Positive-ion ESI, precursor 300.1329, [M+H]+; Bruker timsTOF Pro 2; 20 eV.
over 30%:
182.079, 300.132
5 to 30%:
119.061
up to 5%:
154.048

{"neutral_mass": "299.1245", "formula": "C14H16F3N3O", "fragments": "182.079 C7H11F3NO+", "smiles": "O=C(CCC(F)(F)F)NCCCn1cnc2ccccc21"}
